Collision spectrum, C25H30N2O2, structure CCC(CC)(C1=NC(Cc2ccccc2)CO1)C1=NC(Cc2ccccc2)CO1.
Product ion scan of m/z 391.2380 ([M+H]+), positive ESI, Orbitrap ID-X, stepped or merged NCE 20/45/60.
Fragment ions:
tall (> 30 %): m/z 91.054 [C7H7+] 117.069 [C9H9+] 391.238 [C25H31N2O2+]
medium (5–30 %): m/z 98.096 [C6H12N+] 105.069 [C8H9+] 257.165 [C16H21N2O+]
short (≤ 5 %): m/z 96.080 [C6H10N+] 113.107 [C6H13N2+] 115.054 [C9H7+] 141.102 [C7H13N2O+]
